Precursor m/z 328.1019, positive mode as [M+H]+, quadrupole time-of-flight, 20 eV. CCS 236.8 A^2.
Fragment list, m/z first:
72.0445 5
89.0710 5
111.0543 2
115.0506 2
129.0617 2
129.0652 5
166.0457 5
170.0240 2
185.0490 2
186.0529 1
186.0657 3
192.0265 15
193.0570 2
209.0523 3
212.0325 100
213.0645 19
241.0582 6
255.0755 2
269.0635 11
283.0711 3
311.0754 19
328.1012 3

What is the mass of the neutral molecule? 327.0943
Neutral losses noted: H3N (ammonia) to 311.0754
From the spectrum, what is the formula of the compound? C13H12F3N5O2
Structural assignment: NC(=O)CCNC(=O)c1cn(-c2ccccc2C(F)(F)F)nn1
